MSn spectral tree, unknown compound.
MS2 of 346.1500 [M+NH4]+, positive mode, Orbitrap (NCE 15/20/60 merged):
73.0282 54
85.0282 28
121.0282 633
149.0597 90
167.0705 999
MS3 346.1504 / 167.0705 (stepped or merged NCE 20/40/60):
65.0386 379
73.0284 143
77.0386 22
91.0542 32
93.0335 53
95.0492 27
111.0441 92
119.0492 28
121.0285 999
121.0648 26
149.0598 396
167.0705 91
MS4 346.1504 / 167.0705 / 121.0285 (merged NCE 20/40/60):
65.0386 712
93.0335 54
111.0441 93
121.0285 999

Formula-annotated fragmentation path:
C15H24NO8+, minus C6H13NO5 gives C9H11O3+, minus C2H6O gives C7H5O2+
Question: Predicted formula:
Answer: C15H20O8
Question: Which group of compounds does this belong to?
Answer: Fatty acyl glycosides
Question: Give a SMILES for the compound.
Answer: O=C(CCOC1OC(CO)C(O)C(O)C1O)c1ccc(O)cc1
